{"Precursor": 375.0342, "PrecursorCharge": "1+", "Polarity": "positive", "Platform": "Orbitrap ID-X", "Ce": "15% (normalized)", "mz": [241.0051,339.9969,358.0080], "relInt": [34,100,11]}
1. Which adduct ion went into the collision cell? [M+NH4]+
2. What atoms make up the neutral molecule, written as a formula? C12H14Cl2FNO4S
3. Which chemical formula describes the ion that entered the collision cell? C12H18Cl2FN2O4S+
4. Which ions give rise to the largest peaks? 358.0080 C12H15Cl2FNO4S+; 339.9969 C12H13Cl2FNO3S+
5. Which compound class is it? Benzenoids > Benzene and substituted derivatives > Benzenesulfonyl compounds
6. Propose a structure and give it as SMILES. CS(=O)(=O)c1ccc(C(O)C(CF)NC(=O)C(Cl)Cl)cc1
7. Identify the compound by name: Florfenicol
